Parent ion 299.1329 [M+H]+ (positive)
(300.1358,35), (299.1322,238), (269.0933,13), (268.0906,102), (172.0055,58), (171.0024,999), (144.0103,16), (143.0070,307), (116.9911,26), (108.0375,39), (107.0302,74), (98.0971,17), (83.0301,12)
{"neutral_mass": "298.1248", "candidate_formulas": "C15H20ClFN2O (+2.7 ppm), C8H22N6O2S2 (+3.5 ppm), C12H26O4S2 (-5.5 ppm), C10H20F2N4O2S (-6.3 ppm), C10H23ClN4O2S (+8.7 ppm); 31 CHNOPSFCl formulas within 10 ppm", "formula": "C15H20ClFN2O", "smiles": "CNCC1CCN(C(=O)c2cc(C)c(F)cc2Cl)CC1", "name": "{[1-(2-chloro-4-fluoro-5-methylbenzoyl)piperidin-4-yl]methyl}(methyl)amine", "instrument": "Bruker timsTOF Pro 2", "collision_energy": "stepped 20/40/60 eV", "ccs": "165.5"}
